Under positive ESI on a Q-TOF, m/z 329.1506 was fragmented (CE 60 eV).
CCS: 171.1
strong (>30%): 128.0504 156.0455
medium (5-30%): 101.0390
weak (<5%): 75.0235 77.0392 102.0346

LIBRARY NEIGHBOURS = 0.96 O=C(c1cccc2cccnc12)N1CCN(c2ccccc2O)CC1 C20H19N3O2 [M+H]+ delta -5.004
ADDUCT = [M+H]+
FORMULA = C18H20N2O4
DIAGNOSTIC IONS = 77.0392 = phenyl
SMILES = COCC1(C(=O)O)CCCN(C(=O)c2cccc3cccnc23)C1
